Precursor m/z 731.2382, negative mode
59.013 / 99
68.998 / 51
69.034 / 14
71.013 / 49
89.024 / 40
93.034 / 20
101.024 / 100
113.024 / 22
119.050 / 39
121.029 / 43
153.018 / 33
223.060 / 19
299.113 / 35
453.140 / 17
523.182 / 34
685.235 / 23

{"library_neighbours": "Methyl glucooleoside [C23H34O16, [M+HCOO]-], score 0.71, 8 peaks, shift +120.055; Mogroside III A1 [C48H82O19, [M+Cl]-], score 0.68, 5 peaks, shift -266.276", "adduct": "[M+HCOO]-", "formula": "C31H42O17", "fragments": "101.024 C4H5O3-; 68.998 C3HO2-; 59.013 C2H3O2-", "diagnostic_ions": "113.024 = hexuronic-acid or hexose ring fragment; 59.013 = acetate or sugar cross-ring ion", "np_class": "Terpenoids > Monoterpenoids", "smiles": "C(O)C1OC(OC2OC=C(C(=O)OC)C(CC(=O)OCC3OC(OCCc4ccc(O)cc4)C(O)C(O)C3O)C2=CC)C(O)C(O)C1O", "name": "Nuezhenide", "main_family": "Oleaceae", "instrument": "Orbitrap ID-X, MSn scans merged into one pseudo-MS2", "collision_energy": "NCE 15/20/40/60 merged"}
